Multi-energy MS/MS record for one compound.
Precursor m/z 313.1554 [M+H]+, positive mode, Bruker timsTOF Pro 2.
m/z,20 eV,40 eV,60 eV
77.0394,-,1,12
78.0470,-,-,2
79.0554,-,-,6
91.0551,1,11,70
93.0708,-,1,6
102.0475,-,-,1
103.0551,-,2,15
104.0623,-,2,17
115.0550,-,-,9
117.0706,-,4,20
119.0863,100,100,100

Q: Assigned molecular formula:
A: C18H20N2O3
Q: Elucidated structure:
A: c1cc(C(=O)N(C)Cc2cc(C)ccc2C)nc(C)c1C(=O)O
